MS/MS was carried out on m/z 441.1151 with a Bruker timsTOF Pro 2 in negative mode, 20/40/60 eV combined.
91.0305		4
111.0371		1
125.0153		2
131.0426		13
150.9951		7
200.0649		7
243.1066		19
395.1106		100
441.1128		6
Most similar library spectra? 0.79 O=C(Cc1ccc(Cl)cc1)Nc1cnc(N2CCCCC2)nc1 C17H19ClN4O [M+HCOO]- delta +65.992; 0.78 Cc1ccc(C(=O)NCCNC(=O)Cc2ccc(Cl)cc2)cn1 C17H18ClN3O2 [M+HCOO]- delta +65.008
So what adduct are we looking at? [M+HCOO]-
Formulas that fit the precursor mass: C17H20N2O9 (0.0 ppm), C18H19ClF2N4O2 (+1.1 ppm), C14H20F3N4O4P (-1.3 ppm), C26H17FO3 (+1.8 ppm); 176 CHNOPSFCl formulas within 10 ppm
Which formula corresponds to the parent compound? C18H19ClF2N4O2
Label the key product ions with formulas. 395.1106 C18H18ClF2N4O2-; 243.1066 C10H13F2N4O-; 150.9951 C8H4ClO-; 131.0426 C5H5F2N2-; 91.0305 C5H3N2-
Assigned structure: Cn1cc(C(=O)N2CCN(C(=O)Cc3ccc(Cl)cc3)CC2)c(C(F)F)n1
